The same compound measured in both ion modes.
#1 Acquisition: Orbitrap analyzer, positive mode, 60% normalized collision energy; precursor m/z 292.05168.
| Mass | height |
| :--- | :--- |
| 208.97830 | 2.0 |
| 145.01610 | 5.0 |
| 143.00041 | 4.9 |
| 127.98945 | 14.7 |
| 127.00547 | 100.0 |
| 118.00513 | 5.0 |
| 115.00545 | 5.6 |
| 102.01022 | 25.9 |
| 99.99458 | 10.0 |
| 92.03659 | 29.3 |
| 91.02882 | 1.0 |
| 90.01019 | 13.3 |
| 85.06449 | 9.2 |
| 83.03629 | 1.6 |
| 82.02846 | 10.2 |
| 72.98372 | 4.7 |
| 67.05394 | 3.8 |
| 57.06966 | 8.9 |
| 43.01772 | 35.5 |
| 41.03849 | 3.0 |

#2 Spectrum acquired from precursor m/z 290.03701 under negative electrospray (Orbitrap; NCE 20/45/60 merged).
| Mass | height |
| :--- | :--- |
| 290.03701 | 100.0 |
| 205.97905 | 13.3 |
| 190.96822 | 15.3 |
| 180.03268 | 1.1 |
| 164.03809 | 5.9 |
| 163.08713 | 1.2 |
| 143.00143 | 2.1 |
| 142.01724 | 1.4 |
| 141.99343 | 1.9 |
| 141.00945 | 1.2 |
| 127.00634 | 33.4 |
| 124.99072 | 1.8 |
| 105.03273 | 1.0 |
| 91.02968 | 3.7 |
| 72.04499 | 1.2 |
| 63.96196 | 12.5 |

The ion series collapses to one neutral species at 291.0444 from 292.05168 as [M+H]+, 291.0443 from 290.03701 as [M-H]-.
Question: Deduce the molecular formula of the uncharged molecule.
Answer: C10H14ClN3O3S
Question: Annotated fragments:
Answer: from the [M-H]- precursor, 205.97905 C5H5ClN3O2S-; 190.96822 C5H4ClN2O2S-; 164.03809 C5H10NO3S-; 127.00634 C5H4ClN2-; 63.96196 O2S-
Question: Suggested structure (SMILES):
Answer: c1nc(N)c(S(=O)(=O)NC2(C)CCOC2)cc1Cl
